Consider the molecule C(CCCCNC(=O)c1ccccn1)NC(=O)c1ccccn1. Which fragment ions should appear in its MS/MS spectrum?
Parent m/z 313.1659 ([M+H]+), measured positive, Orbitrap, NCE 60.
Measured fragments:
strong (>30%): 96.0440 [C5H6NO+] 124.0389
medium (5-30%): 41.0384 [C3H5+] 69.0695 [C5H9+] 78.0334 [C5H4N+] 86.0960 [C5H12N+] 105.0443 [C6H5N2+] 106.0284 [C6H4NO+] 123.0548 [C6H7N2O+] 135.0549 [C7H7N2O+]
weak (<5%): 145.0757 [C9H9N2+] 173.1072 [C11H13N2+]
